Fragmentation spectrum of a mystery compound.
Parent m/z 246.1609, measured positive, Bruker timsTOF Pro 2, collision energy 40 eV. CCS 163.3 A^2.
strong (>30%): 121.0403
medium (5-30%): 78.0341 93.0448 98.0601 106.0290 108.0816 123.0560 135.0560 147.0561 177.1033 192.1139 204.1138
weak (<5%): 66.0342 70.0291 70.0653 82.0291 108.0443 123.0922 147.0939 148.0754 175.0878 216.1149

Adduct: [M+H]+
Formula: C14H19N3O
Smiles: O=C(c1ccc(NCC2CC2)nc1)N1CCCC1
Name: N-(cyclopropylmethyl)-5-(pyrrolidine-1-carbonyl)pyridin-2-amine
